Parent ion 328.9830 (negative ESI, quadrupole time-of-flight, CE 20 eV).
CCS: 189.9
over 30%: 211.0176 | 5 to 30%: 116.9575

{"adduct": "[M-H]-", "neutral_mass": "329.9900", "candidate_formulas": "C12H11ClN2O3S2 (+1.0 ppm), C9H7Cl2F3N4O2 (+1.4 ppm), C7H11ClF3O7P (+6.0 ppm); 110 CHNOPSFCl formulas within 10 ppm", "formula": "C12H11ClN2O3S2", "fragments": "211.0176 C8H7N2O3S-, 116.9575 C4H2ClS-", "smiles": "Cc1ccc(NC(=O)c2sccc2Cl)cc1S(N)(=O)=O"}
